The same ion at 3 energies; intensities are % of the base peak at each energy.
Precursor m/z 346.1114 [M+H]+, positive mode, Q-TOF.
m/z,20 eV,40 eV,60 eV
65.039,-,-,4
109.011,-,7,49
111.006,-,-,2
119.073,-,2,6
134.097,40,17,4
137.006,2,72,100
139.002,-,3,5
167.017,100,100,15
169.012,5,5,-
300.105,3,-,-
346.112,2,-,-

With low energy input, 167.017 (C8H7O2S+) is the prominent product ion; with high energy input, 137.006 (C7H5OS+) is.
Q: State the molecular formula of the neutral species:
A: C18H19NO4S
Q: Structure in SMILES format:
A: c1(C(=O)N(C)C(Cc2ccccc2)C(=O)O)cc2c(s1)CCOC2
